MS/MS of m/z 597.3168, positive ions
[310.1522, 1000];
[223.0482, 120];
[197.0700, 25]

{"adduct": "[2M+Na]+", "formula": "C16H21N3O2", "rdbe": "8", "smiles": "CCC(C)(C)NC(=O)NCc1coc(-c2ccccc2)n1", "instrument": "Bruker timsTOF Pro 2", "collision_energy": "60 eV", "ccs": "235.8"}
